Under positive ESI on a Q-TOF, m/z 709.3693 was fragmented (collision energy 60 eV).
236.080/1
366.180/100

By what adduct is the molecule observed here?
[2M+Na]+
What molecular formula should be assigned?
C19H25N3O3
What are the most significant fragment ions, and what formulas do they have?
366.180 C19H25N3NaO3+
Can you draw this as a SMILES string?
Cc1c(NC(=O)COC2CCCCC2)c(=O)n(-c2ccccc2)n1C
